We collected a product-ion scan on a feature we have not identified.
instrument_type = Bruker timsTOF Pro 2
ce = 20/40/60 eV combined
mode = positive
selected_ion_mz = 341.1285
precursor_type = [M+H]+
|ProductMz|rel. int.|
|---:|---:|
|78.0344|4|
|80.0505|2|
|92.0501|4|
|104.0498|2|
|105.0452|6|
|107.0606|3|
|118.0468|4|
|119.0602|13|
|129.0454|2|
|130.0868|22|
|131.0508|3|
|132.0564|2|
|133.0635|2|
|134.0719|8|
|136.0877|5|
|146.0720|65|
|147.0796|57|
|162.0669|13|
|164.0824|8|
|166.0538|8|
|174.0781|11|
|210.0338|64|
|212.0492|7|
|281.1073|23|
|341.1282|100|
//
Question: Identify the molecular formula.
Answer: C14H20N4O4S
Question: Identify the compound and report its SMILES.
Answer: CCCN(CC(=O)OC)S(=O)(=O)c1cnc2c(c1)c(C)nn2C
Question: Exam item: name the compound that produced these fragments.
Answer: methyl 2-{N-propyl-1,3-dimethyl-1H-pyrazolo[3,4-b]pyridine-5-sulfonamido}acetate
